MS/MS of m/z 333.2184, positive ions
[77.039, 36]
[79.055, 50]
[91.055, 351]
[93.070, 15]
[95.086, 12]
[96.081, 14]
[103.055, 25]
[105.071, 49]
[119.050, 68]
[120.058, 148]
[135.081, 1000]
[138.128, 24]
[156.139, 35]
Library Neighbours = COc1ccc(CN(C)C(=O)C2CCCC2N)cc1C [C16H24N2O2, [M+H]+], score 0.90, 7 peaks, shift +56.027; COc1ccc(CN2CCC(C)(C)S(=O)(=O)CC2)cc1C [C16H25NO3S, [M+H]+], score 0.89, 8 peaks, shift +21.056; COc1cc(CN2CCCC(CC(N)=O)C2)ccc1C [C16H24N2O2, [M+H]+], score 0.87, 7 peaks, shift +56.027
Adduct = [M+H]+
Formula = C19H28N2O3
Fragments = 135.081 C9H11O+, 120.058 C8H8O+, 91.055 C7H7+
Smiles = COc1ccc(CNC(=O)N2CCC(C3CCCO3)CC2)cc1C
Instrument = Bruker timsTOF Pro 2
Collision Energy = 60 eV
Ccs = 187.5
